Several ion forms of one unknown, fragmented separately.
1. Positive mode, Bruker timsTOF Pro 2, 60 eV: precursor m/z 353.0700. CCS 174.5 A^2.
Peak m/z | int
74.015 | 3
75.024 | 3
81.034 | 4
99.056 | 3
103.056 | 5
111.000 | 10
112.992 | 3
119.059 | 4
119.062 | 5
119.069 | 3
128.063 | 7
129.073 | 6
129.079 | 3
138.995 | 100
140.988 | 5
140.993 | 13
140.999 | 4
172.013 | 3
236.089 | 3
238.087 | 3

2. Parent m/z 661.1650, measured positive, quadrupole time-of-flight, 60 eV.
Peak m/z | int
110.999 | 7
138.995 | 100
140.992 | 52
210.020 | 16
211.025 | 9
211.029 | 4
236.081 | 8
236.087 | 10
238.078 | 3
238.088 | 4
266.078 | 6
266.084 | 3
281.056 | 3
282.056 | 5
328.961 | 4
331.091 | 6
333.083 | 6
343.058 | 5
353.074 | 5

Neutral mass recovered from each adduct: 330.0808 from 353.0700 as [M+Na]+; 330.0789 from 661.1650 as [2M+H]+.
1. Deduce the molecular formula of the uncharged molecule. C14H19ClN2O3S
2. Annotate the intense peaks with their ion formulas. from the [2M+H]+ precursor, 138.995 C7H4ClO+; 110.999 C6H4Cl+
3. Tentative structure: CS(=O)(=O)NCC1CCCCN1C(=O)c1ccccc1Cl
